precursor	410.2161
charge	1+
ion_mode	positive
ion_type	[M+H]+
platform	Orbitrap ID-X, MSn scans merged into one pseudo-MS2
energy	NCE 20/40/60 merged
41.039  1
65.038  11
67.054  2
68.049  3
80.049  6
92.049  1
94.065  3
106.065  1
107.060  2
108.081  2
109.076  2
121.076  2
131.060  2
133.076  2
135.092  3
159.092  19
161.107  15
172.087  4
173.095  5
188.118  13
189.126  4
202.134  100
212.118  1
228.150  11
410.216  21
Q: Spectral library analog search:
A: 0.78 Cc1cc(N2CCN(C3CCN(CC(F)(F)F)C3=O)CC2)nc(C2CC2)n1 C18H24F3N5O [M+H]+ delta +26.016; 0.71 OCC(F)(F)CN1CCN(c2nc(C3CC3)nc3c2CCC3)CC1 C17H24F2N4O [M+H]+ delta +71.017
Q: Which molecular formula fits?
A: C20H26F3N5O
Q: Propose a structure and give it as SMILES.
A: O=C1C(N2CCN(c3nc(C4CC4)nc4c3CCC4)CC2)CCN1CC(F)(F)F
